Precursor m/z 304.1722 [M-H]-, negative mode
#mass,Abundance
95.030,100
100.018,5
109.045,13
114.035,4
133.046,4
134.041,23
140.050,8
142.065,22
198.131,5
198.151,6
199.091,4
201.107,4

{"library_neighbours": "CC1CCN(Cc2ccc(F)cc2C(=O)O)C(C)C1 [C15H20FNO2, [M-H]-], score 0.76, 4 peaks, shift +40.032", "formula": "C18H24FNO2", "smiles": "CC1CCC(N(Cc2ccc(F)cc2C(=O)O)C2CC2)CC1", "instrument": "Bruker timsTOF Pro 2", "collision_energy": "60 eV", "ccs": "175.8"}
